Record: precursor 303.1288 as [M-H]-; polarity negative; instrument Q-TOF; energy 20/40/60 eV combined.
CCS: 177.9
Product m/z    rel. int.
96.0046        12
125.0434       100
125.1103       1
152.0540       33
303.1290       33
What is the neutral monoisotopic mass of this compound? 304.1358. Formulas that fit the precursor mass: C15H20N4OS (+1.0 ppm), C14H25ClN2OS (-5.0 ppm), C17H21ClN2O (+6.0 ppm), C8H17FN10S (+6.0 ppm), C17H18F2N2O (-8.7 ppm); 31 CHNOPSFCl formulas within 10 ppm. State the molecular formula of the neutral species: C15H20N4OS. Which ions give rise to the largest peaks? 152.0540 C8H10NS-; 96.0046 C5H4S-. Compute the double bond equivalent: 8. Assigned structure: Cc1nn(C)c(NC(=O)c2scnc2C2CCCC2)c1C.
